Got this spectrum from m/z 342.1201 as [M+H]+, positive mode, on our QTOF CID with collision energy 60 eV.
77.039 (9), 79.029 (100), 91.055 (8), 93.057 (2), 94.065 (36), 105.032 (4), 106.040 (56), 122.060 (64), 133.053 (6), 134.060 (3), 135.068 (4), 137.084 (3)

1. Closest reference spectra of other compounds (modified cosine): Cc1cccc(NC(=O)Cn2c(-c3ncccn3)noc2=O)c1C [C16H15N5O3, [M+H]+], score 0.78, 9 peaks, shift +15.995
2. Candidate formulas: C16H15N5O4 (+1.2 ppm), C14H20FN5S2 (-4.7 ppm), C15H19NO8 (+5.2 ppm), C11H21FN3O6P (-7.0 ppm); 61 CHNOPSFCl formulas within 10 ppm
3. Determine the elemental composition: C16H15N5O4
4. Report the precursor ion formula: C16H16N5O4+
5. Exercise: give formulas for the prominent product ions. 135.068 C6H7N4+; 134.060 C8H8NO+; 122.060 C7H8NO+; 105.032 C7H5O+; 94.065 C6H8N+; 91.055 C7H7+; 79.029 C4H3N2+; 77.039 C6H5+
6. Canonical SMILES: COc1ccc(C)cc1NC(=O)Cn1c(-c2cnccn2)noc1=O
